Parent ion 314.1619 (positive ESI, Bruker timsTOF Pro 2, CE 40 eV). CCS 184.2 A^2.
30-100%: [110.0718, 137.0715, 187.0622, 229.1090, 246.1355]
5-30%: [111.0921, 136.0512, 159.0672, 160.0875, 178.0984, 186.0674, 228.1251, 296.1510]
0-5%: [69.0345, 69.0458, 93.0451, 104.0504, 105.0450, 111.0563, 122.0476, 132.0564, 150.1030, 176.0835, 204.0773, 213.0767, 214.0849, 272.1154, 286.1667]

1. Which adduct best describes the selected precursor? [M+H]+
2. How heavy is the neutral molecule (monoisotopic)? 313.1539
3. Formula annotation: C16H19N5O2
4. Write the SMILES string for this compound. CC(C)c1cc(C(=O)Nc2ccc(NC(=O)C3CC3)nc2)n[nH]1
